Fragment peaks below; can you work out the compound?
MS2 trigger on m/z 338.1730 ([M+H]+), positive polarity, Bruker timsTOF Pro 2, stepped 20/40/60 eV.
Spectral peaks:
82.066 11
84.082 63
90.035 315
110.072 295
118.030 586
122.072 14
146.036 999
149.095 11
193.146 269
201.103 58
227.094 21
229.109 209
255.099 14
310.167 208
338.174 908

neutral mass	337.1651
precursor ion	C17H20N7O+
fragments	146.036 C7H4N3O+, 110.072 C5H8N3+, 90.035 C6H4N+
diagnostic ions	84.082 = tetrahydropyridinium (piperidine type)
formula	C17H19N7O
rdbe	12
groups	amide; aniline nitrogen; benzene ring; piperidine
smiles	CN(c1cccnn1)C1CCN(C(=O)c2ccc3[nH]nnc3c2)CC1
